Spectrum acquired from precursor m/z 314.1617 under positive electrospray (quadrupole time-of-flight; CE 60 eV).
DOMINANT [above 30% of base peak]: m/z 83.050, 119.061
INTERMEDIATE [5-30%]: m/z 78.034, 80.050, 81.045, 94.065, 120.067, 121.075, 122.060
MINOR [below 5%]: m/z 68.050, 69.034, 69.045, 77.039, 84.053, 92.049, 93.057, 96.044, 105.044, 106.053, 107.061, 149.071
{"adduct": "[M+H]+", "formula": "C16H19N5O2", "rdbe": "10", "groups": "pyrazole", "smiles": "Cc1ccn(C)c1-c1nnc(C2OCCC2Cn2cccn2)o1"}
